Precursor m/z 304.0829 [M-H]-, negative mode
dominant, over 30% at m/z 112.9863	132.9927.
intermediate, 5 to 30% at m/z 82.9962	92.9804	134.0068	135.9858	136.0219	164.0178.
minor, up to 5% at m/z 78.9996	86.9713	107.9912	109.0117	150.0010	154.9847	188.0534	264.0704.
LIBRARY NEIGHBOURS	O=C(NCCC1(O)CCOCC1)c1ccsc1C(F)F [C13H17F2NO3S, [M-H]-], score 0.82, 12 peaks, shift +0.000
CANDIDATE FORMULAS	C13H17F2NO3S (+1.5 ppm), C7H18F2N5O2PS (+4.9 ppm), C9H19ClF2N3O2P (+9.9 ppm); 47 CHNOPSFCl formulas within 10 ppm
FORMULA	C13H17F2NO3S
FRAGMENTS	164.0178 C8H6NOS-; 135.9858 C6H2NOS-; 134.0068 C7H4NS-; 132.9927 C5H3F2S-; 112.9863 C5H2FS-; 107.9912 C5H2NS-; 92.9804 C5HS-; 82.9962 C4H3S-
GROUPS	amide, alcohol, thiophene
SMILES	FC(F)c1sccc1C(=O)NCCC1(O)CCCOC1
INSTRUMENT	Bruker timsTOF Pro 2
COLLISION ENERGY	40 eV
CCS	167.8
